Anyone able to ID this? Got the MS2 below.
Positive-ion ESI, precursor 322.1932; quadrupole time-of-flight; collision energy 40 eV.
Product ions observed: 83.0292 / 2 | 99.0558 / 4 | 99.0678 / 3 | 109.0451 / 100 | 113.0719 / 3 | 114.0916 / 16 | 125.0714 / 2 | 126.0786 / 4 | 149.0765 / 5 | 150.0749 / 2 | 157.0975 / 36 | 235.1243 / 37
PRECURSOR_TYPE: [M+H]+
Molecular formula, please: C17H24FN3O2
Resolved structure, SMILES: O=C(NCCN1CCOCC1)N(Cc1ccccc1F)C1CC1
Name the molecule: 3-cyclopropyl-3-[(2-fluorophenyl)methyl]-1-[2-(morpholin-4-yl)ethyl]urea
